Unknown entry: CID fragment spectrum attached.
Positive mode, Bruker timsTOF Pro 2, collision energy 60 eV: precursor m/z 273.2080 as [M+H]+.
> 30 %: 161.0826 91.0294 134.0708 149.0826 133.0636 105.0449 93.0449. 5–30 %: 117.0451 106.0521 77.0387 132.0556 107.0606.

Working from [M+H]+: M = 273.2080 - 1.0073 = 272.2007 Da.
4 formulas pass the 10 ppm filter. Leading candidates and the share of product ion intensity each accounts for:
C13H25FN4O -1.9 ppm, 0%
C16H24N4 +2.3 ppm, 100%
C15H29ClN2 -4.4 ppm, 0%
C15H28O4 +7.2 ppm, 0%
For C16H24N4, m/z 105.0449 corresponds to C6H5N2+; C15H28O4 offers no such fragment.
C16H24N4 accounts for the largest share of fragment intensity and is selected (+2.3 ppm, RDBE 7).
Fragment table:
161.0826 C8H9N4+, loss of C8H16
149.0826 C7H9N4+, loss of C9H16
134.0708 C7H8N3+, loss of C9H17N
133.0636 C7H7N3+, loss of C9H18N
105.0449 C6H5N2+, loss of C10H20N2
Substructures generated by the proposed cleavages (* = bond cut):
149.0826 *N(*)c1nnc(C)c(C)c1C#N
134.0708 *c1nnc(C)c(C)c1C#N
133.0636 *c1nnc(C)c(C)c1C#N
105.0449 *c1nnc(C)c(C)c1*
Answer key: 5,6-dimethyl-3-(4-propylazepan-1-yl)pyridazine-4-carbonitrile (C16H24N4); SMILES CCCC1CCCN(c2nnc(C)c(C)c2C#N)CC1
Because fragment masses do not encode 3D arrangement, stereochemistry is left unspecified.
